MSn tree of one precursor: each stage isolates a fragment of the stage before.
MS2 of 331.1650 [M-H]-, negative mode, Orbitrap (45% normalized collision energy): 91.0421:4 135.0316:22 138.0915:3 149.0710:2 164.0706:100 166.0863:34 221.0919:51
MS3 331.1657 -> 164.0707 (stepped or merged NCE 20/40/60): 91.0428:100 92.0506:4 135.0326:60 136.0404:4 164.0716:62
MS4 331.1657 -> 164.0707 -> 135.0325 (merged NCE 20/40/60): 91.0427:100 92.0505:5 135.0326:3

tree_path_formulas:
C18H23N2O4- -(C9H13NO2)-> C9H10NO2- -(C2H5)-> C7H5NO2-
- From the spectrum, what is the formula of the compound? C18H24N2O4
- Structure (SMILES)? O=C(CNC(=O)C1CCCCC1)Nc1cccc(C(=O)OCC)c1
